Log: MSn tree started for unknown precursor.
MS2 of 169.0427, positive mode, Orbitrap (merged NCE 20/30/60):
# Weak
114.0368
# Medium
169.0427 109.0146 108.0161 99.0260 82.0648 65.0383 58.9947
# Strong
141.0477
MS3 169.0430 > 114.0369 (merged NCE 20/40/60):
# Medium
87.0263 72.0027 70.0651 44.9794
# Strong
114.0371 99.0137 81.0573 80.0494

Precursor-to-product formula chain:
C7H9N2OS+ -(C2HNO)-> C5H8NS+
1. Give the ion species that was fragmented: [M+H-H2O]+
2. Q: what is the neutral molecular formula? C7H10N2O2S
3. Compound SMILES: CC(C)c1sc(N)nc1C(=O)O
